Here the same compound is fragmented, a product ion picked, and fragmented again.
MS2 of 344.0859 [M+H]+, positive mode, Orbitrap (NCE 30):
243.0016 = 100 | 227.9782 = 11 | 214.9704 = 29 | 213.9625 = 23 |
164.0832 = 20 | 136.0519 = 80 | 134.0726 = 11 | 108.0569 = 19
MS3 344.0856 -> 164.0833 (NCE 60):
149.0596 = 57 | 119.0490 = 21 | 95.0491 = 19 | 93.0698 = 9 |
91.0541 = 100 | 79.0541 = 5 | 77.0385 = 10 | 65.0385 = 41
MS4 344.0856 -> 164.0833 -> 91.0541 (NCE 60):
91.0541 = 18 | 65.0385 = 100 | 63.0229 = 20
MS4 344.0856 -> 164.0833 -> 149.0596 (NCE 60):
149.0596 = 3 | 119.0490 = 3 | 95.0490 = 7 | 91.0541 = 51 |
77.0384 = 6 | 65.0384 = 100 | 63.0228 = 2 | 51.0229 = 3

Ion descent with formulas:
C15H23BrNO3+ -(C5H11BrNO)-> C10H12O2+ -(CH3)-> C9H9O2+
1. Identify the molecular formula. C15H22BrNO3
2. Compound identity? N-(5-bromo-2-ethoxy-3-methoxybenzyl)-N-(tetrahydro-2-furanylmethyl)amine
3. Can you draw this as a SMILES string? CCOc1c(CNCC2CCCO2)cc(Br)cc1OC
